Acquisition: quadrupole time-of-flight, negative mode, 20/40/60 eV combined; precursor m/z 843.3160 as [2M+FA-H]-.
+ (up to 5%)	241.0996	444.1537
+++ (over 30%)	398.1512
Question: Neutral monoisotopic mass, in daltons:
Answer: 399.1583
Question: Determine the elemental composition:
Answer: C24H21N3O3
Question: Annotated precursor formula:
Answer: C49H43N6O8-
Question: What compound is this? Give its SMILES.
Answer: COc1ccccc1NC(=O)c1ccc(NC(=O)Cc2c[nH]c3ccccc23)cc1
